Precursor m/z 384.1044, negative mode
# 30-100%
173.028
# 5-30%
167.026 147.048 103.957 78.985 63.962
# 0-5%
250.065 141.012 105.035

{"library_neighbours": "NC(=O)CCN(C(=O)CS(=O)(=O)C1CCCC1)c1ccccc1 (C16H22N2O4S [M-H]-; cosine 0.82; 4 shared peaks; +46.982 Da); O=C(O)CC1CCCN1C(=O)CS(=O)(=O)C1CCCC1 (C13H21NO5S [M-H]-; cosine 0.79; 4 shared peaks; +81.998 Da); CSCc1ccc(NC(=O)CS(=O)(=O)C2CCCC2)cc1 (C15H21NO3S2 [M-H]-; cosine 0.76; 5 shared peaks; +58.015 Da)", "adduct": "[M-H]-", "formula": "C18H24ClNO4S", "rdbe": "7", "smiles": "CC1C(c2cccc(Cl)c2)OCCN1C(=O)CS(=O)(=O)C1CCCC1", "name": "rac-1-[(2R,3R)-2-(3-chlorophenyl)-3-methylmorpholin-4-yl]-2-(cyclopentanesulfonyl)ethan-1-one", "instrument": "Bruker timsTOF Pro 2", "collision_energy": "40 eV", "ccs": "192.8"}
